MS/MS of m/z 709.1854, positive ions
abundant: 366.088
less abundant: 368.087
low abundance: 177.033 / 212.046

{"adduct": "[2M+Na]+", "formula": "C17H17N3O3S", "fragments": "366.088 C17H17N3NaO3S+", "smiles": "C=CCn1c(C)nnc1SCc1cc(=O)oc2c(C)c(O)ccc12", "instrument": "Bruker timsTOF Pro 2", "collision_energy": "20/40/60 eV combined", "ccs": "250.9"}
